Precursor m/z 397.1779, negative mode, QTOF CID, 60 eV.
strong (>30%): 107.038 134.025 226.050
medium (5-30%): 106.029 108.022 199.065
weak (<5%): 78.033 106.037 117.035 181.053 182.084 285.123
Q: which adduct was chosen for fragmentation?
[M-H]-
Main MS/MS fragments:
226.050 C13H8NO3-; 134.025 C7H4NO2-; 107.038 C6H5NO-
Predicted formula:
C22H26N2O5
Any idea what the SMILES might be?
COc1ccccc1Oc1ccc(NC(=O)C(C)NC(=O)C2CCOCC2)cc1
Chemical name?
N-[4-(2-methoxyphenoxy)phenyl]-2-[(oxan-4-yl)formamido]propanamide
